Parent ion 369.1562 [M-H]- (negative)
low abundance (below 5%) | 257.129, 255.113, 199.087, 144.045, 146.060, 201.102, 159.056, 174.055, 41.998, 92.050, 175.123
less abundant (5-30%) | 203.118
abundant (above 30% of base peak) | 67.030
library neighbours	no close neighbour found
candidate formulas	C19H22N4O4 (-1.7 ppm), C20H23FN4S (+2.0 ppm), C10H24FN8O4P (-2.0 ppm); 40 CHNOPSFCl formulas within 5 ppm
formula	C19H22N4O4
fragments	257.129 C15H17N2O2-, 255.113 C15H15N2O2-, 203.118 C12H15N2O-, 201.102 C12H13N2O-, 199.087 C12H11N2O-, 146.060 C9H8NO-, 144.045 C9H6NO-, 67.030 C3H3N2-
groups	carboxylic acid, amide, benzene ring, piperidine, imidazole
smiles	O=C(CCn1ccnc1)Nc1cccc(C(=O)N2CCCCC2C(=O)O)c1
instrument	Orbitrap ID-X
collision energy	NCE 60
